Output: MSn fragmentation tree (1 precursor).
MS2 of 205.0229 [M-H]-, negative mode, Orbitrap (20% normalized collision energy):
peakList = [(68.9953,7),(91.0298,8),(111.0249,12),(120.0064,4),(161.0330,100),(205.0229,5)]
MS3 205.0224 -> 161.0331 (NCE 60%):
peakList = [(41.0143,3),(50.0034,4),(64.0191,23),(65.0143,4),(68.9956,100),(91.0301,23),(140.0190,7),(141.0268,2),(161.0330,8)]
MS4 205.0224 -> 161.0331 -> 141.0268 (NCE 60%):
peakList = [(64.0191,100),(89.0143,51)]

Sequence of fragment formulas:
C7H4F3N2O2- -(CO2)-> C6H4F3N2- -(FH)-> C6H3F2N2-
formula	C7H5F3N2O2
smiles	Cc1cc(C(=O)O)nc(C(F)(F)F)n1
name	6-methyl-2-(trifluoromethyl)pyrimidine-4-carboxylic acid
